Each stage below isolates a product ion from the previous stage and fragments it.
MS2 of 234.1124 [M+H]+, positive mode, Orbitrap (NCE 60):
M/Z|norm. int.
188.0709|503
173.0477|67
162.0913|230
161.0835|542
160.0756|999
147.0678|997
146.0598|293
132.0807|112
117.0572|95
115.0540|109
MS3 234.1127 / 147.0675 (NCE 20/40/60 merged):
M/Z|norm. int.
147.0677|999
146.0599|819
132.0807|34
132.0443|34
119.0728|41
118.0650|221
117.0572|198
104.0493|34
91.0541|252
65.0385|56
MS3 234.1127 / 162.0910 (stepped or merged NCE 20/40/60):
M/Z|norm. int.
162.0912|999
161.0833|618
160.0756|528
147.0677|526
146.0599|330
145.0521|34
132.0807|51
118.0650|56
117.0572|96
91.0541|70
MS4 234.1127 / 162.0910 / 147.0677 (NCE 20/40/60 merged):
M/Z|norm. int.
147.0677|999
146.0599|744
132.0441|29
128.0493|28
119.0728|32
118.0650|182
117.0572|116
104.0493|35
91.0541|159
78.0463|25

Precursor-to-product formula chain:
C13H16NO3+, minus C4H7O2 gives C9H9NO+
C13H16NO3+, minus C3H4O2 gives C10H12NO+, minus CH3 gives C9H9NO+
FORMULA: C13H15NO3
NAME: Mecarbinate
SMILES: CCOC(=O)c1c(C)n(C)c2ccc(O)cc12
